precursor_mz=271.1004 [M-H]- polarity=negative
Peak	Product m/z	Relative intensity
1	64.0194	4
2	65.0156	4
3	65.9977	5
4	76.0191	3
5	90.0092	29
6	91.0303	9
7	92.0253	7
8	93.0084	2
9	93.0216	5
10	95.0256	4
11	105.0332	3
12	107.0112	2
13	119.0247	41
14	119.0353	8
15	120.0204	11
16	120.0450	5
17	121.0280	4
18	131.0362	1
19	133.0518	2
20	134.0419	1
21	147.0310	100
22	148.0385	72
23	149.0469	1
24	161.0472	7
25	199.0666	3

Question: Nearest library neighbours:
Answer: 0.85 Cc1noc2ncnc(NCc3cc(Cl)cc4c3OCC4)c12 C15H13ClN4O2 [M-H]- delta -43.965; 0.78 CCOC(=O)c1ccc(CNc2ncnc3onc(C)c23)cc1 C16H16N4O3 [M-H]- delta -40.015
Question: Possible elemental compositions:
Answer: C14H13FN4O (+1.2 ppm), C7H21N4O3PS (+1.8 ppm), C9H19F2N2O3P (-9.0 ppm); 28 CHNOPSFCl formulas within 10 ppm
Question: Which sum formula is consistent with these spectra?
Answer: C14H13FN4O
Question: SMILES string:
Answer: Cc1cc(CNc2ncnc3onc(C)c23)ccc1F
Question: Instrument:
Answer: Bruker timsTOF Pro 2
Question: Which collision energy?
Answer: 60 eV
Question: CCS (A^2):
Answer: 163.4
